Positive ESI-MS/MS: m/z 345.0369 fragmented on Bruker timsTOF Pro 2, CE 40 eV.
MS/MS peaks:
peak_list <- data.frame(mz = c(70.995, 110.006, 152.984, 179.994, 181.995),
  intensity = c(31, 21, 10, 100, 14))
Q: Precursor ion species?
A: [M+H]+
Q: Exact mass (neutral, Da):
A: 344.0289
Q: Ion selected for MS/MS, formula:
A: C16H13N2O3S2+
Q: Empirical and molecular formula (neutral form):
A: C16H12N2O3S2
Q: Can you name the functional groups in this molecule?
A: lactam, benzene ring, thiophene, thiazole
Q: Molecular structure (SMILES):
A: O=C1COc2cccc(OCc3csc(-c4cccs4)n3)c2N1
